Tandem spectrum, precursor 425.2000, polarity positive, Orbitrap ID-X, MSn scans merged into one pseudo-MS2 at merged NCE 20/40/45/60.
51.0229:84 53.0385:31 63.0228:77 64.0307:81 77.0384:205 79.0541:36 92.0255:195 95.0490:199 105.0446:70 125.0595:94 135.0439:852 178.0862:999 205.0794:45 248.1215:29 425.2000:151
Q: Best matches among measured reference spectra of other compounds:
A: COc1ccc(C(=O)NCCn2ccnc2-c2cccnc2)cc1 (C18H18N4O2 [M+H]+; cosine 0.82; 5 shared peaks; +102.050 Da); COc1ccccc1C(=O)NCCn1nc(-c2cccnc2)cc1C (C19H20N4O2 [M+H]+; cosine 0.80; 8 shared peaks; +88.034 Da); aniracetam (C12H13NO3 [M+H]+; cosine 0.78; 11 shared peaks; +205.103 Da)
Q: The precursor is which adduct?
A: [M+H]+
Q: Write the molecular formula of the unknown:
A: C23H28N4O2S
Q: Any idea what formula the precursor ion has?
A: C23H29N4O2S+
Q: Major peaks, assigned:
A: 178.0862 C10H12NO2+; 135.0439 C8H7O2+; 95.0490 C6H7O+; 92.0255 C6H4O+; 77.0384 C6H5+
Q: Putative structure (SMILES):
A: C1CN(CCNC(=O)c2ccc(OC)cc2)CCN1c1nc2c(C)c(C)ccc2s1
